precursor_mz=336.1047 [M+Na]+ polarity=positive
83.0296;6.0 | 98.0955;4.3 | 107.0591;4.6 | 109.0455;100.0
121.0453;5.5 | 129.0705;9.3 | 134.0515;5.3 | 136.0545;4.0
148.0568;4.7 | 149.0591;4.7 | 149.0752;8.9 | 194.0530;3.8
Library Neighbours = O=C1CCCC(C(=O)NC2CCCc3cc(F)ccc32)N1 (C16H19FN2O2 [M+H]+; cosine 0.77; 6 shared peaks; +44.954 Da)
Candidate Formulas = C15H20FNO3S (+2.2 ppm), C10H15F4N5O2 (-2.3 ppm), C15H15N5O3 (-6.4 ppm); 37 CHNOPSFCl formulas within 10 ppm
Formula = C15H20FNO3S
Fragments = 121.0453 C8H6F+, 109.0455 C7H6F+
Smiles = CC(CS(C)(=O)=O)N(C(=O)Cc1cccc(F)c1)C1CC1
Instrument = Bruker timsTOF Pro 2
Collision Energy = 60 eV
Ccs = 171.0
